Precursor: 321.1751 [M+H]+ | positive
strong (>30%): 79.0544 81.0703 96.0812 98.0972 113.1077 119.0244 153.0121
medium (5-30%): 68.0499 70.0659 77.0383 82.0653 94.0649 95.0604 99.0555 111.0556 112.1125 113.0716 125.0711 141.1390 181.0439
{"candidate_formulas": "C16H24N4OS (+2.3 ppm), C14H29N2O2PS (-2.8 ppm), C15H29ClN2OS (-3.4 ppm), C16H21FN4O2 (+9.3 ppm); 27 CHNOPSFCl formulas within 10 ppm", "formula": "C16H24N4OS", "rdbe": "7", "smiles": "CCSc1ccc(NC(=O)N2CCC3CCC(C2)N3C)cn1", "instrument": "Bruker timsTOF Pro 2", "collision_energy": "60 eV", "ccs": "182.8"}
